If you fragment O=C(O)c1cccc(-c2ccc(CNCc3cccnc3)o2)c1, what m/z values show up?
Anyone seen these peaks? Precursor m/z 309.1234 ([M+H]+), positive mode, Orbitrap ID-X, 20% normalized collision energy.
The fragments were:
94.0650	22	C6H8N+
201.0546	100	C12H9O3+
216.0657	41	C12H10NO3+
291.1132	15	C18H15N2O2+
309.1235	27	C18H17N2O3+
